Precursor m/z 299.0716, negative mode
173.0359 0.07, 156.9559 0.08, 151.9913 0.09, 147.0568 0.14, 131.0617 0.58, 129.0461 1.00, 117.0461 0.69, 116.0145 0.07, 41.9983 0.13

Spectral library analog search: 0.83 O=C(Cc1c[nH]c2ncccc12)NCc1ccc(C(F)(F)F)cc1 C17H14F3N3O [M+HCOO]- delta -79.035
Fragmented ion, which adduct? [M-H]-
Neutral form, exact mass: 300.0778
Proposed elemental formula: C15H13ClN4O
Fragment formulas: 147.0568 C8H7N2O-; 131.0617 C8H7N2-; 129.0461 C8H5N2-; 117.0461 C7H5N2-; 41.9983 CNO-
Diagnostic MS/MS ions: 41.9983 = cyanate
Detected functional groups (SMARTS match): amide, pyridine, aryl chloride
Proposed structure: c1cc(Cl)cc(CNC(=O)Cc2c[nH]c3ncccc23)n1
Instrument: Orbitrap ID-X
CE: NCE 60
